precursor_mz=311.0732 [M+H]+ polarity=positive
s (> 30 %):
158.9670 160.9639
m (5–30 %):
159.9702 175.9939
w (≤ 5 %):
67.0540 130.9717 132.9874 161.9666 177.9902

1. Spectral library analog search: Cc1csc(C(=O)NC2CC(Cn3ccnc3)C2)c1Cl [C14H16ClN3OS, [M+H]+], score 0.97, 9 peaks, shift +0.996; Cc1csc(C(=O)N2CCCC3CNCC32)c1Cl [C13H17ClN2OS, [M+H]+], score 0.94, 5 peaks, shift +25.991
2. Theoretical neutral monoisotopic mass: 310.0655
3. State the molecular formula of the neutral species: C13H15ClN4OS
4. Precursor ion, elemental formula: C13H16ClN4OS+
5. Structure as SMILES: C1C(Cn2ccnn2)CC1NC(=O)c1scc(C)c1Cl
6. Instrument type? Bruker timsTOF Pro 2
7. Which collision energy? 40 eV
8. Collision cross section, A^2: 170.8
